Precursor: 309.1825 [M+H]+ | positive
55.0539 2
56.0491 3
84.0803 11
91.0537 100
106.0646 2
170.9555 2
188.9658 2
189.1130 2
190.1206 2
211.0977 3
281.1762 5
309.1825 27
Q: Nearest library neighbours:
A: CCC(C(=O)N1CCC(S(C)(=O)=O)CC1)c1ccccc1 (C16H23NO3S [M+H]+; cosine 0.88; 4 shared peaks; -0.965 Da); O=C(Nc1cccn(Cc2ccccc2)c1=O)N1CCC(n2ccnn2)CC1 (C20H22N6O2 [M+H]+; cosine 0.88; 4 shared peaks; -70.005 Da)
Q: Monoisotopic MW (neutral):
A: 308.1749
Q: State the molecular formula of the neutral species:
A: C17H20N6
Q: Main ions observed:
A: 91.0537 C7H7+; 84.0803 C5H10N+
Q: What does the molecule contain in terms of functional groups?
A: benzene ring, piperidine, pyrimidine
Q: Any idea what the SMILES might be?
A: CC1CCN(c2ncnc3c2nnn3Cc2ccccc2)CC1
Q: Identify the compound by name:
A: 3H-[1,2,3]Triazolo[4,5-d]pyrimidine, 7-(4-methyl-1-piperidinyl)-3-(phenylmethyl)-
Q: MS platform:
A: Orbitrap ID-X
Q: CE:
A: NCE 45
